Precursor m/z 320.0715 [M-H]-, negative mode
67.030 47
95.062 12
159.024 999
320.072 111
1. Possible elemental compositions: C14H12F5NO2 (-0.1 ppm), C14H15N3O4S (+1.4 ppm), C17H12ClN5 (+2.0 ppm), C11H13F6NO3 (-3.7 ppm); 39 CHNOPSFCl formulas within 5 ppm
2. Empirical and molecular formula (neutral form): C14H15N3O4S
3. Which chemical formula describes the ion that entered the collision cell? C14H14N3O4S-
4. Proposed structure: CCn1nccc1S(=O)(=O)N1c2ccccc2CC1C(=O)O
5. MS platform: Orbitrap ID-X
6. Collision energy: NCE 15%
